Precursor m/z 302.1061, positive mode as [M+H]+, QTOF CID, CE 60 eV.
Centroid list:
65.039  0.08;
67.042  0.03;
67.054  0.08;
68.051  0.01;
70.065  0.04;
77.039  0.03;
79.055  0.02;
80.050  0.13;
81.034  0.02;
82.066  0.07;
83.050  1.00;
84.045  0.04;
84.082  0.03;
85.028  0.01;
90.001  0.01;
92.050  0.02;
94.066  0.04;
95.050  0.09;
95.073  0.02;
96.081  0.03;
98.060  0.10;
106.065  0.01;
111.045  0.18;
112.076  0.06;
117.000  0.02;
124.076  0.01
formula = C13H19NO5S
smiles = c1(C)oc(C)cc1S(=O)(=O)N1CCOCC12CCOC2
